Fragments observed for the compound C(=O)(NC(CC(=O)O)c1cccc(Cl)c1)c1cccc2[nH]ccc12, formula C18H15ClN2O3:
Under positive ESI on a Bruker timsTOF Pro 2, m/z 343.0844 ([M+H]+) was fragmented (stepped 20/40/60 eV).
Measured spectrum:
89.0388	5
116.0499	53
118.0649	3
144.0448	100
CCS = 179.1
